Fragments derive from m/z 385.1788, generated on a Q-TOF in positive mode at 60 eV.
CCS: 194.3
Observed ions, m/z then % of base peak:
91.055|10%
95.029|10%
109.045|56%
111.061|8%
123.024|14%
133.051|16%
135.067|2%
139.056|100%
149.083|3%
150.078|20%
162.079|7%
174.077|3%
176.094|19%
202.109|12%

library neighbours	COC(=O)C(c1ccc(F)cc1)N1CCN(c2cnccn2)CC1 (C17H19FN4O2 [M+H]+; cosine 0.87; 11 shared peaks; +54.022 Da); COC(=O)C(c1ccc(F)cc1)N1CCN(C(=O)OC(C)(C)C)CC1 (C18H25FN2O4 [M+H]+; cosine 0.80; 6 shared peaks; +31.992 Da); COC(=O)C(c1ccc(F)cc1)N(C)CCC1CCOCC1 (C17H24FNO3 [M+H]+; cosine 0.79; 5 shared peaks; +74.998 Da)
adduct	[M+H]+
formula	C19H21FN6O2
precursor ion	C19H22FN6O2+
diagnostic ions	109.045 = fluorobenzyl; 91.055 = benzyl/tropylium
groups	ester; methoxy; tertiary amine; benzene ring; piperazine; pyrazole; pyrimidine
smiles	COC(=O)C(c1ccc(F)cc1)N1CCN(c2ncnc3c2cnn3C)CC1
